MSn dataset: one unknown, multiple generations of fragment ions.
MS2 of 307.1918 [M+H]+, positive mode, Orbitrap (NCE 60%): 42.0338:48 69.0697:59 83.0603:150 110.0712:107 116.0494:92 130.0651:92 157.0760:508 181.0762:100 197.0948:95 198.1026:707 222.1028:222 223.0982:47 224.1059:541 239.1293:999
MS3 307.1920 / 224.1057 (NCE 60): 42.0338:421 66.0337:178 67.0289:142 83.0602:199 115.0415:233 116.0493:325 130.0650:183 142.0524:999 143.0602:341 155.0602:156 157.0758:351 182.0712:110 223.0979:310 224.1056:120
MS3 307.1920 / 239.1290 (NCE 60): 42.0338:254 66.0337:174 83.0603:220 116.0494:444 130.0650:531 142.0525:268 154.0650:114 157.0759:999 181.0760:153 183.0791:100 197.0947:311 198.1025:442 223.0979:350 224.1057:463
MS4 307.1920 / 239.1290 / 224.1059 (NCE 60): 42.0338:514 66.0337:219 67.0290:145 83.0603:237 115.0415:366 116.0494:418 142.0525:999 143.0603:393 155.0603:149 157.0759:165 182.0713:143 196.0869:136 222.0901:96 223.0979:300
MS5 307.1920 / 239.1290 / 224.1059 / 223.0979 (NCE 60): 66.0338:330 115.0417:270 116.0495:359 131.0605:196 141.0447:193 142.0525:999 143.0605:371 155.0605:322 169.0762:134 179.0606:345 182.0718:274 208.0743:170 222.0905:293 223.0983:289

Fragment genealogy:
C19H23N4+, minus C6H11 gives C13H12N4+
C19H23N4+, minus C5H8 gives C14H15N4+, minus CH3 gives C13H12N4+, minus H gives C13H11N4+
{"formula": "C19H22N4", "smiles": "Cc1cc(NC2CCCC2)n2nc(C)c(-c3ccccc3)c2n1"}
